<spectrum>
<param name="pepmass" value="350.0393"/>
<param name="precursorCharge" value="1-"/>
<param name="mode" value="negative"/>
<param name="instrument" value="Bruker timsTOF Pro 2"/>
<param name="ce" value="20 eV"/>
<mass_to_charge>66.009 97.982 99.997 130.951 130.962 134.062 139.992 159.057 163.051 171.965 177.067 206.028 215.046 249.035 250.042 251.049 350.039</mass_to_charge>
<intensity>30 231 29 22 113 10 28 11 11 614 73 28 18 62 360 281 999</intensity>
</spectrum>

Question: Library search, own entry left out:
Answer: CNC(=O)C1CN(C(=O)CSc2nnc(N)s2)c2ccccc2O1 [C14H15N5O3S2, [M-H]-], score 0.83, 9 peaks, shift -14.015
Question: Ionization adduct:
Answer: [M-H]-
Question: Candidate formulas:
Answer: C13H19ClNO4PS (+1.4 ppm), C13H13N5O3S2 (+1.7 ppm), C15H11ClF5NO (+4.7 ppm), C12H17NO7S2 (+5.5 ppm), C9H19ClFN3O4S2 (-6.8 ppm); 126 CHNOPSFCl formulas within 10 ppm
Question: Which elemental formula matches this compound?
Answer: C13H13N5O3S2
Question: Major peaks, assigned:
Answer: 251.049 C11H11N2O3S-, 250.042 C6H12N5O2S2-, 249.035 C11H9N2O3S-, 177.067 C9H9N2O2-, 171.965 C4H2N3OS2-, 97.982 C2N3S-
Question: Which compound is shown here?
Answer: 4-{2-[(5-amino-1,3,4-thiadiazol-2-yl)sulfanyl]acetyl}-3,4-dihydro-2H-1,4-benzoxazine-2-carboxamide
Question: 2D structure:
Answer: NC(=O)C1CN(C(=O)CSc2nnc(N)s2)c2ccccc2O1
